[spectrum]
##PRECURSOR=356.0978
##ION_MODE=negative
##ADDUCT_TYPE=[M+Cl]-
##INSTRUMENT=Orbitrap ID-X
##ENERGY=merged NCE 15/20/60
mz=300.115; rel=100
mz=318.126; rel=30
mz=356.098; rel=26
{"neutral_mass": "321.1289", "precursor_ion": "C16H17ClF2N3O2-", "fragments": "300.115 C16H15FN3O2-", "formula": "C16H17F2N3O2", "rdbe": "9", "groups": "amide; benzene ring; pyrazole; aryl fluoride", "smiles": "Cn1cc(NC(=O)C2(c3ccc(F)cc3F)CCOCC2)cn1"}
